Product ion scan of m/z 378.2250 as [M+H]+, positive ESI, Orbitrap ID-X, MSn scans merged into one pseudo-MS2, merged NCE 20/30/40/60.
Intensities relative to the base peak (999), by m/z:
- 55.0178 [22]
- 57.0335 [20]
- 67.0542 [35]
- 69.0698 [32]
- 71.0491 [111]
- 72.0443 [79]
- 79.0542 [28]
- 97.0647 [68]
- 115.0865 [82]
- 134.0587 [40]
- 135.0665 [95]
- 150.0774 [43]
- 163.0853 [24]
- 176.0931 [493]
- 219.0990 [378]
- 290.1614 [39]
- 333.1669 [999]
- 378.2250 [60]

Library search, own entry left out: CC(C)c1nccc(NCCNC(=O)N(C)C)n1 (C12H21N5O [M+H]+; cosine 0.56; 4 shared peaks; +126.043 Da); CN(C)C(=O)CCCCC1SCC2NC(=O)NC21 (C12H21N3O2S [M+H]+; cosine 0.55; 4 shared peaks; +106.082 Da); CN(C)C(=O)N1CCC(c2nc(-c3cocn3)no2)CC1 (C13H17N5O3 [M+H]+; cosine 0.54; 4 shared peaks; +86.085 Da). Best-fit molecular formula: C17H27N7O3. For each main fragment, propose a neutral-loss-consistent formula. 333.1669 C15H21N6O3+, 219.0990 C9H11N6O+, 176.0931 C8H10N5+, 135.0665 C6H7N4+, 115.0865 C5H11N2O+, 97.0647 C6H9O+, 72.0443 C3H6NO+, 71.0491 C4H7O+. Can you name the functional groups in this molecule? alcohol, urea, imidazole, pyrimidine. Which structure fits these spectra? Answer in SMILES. CN(C)C(=O)NCCN(C)c1ncnc2c1ncn2CC(O)C1CCCO1.
